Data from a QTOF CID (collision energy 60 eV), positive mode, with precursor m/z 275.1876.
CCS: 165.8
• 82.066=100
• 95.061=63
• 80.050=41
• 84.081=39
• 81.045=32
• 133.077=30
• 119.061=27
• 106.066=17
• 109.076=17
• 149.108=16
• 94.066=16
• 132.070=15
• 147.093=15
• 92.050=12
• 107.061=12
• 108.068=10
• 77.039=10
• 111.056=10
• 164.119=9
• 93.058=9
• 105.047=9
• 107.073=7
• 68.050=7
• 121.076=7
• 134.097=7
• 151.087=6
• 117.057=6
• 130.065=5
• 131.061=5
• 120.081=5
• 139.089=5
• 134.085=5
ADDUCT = [M+H]+
FORMULA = C15H22N4O
FRAGMENTS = 133.077 C8H9N2+; 119.061 C7H7N2+; 106.066 C7H8N+; 95.061 C5H7N2+; 84.081 C5H10N+; 82.066 C5H8N+; 81.045 C4H5N2+; 80.050 C5H6N+
SMILES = O=C(N1Cc2cn[nH]c2CC(C)(C)C1)C12CC1CCN2
